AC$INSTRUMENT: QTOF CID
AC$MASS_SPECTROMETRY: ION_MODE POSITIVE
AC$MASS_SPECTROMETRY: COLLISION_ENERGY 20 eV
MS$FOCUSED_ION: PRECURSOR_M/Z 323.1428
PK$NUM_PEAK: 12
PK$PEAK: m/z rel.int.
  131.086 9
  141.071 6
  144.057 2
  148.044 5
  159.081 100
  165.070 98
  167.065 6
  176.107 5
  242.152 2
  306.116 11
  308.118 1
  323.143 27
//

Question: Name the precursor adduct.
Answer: [M+H]+
Question: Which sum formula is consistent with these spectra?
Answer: C16H22N2O3S
Question: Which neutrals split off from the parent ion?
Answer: H3N (ammonia) to 306.116
Question: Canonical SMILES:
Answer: Cc1ccccc1C1CC1C(=O)N1CCCC1CS(N)(=O)=O
